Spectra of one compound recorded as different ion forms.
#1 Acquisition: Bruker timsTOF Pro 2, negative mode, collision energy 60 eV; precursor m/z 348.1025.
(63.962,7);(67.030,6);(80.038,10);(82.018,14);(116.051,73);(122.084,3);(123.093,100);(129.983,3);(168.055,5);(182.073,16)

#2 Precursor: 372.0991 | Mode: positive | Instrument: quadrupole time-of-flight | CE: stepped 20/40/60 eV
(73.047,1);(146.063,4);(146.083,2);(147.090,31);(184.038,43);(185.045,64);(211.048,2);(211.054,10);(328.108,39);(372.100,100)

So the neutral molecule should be 349.1098 from 348.1025 as [M-H]-; 349.1099 from 372.0991 as [M+Na]+.
- Proposed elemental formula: C16H19N3O4S
- Note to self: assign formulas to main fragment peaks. from the [M-H]- precursor, 123.093 C7H11N2-; 116.051 C8H6N-; 80.038 C4H4N2-; 67.030 C3H3N2-; 63.962 O2S-
- Any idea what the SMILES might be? n1cn(CC(C)C)cc1S(=O)(=O)N1CCc2cccc(C(=O)O)c21
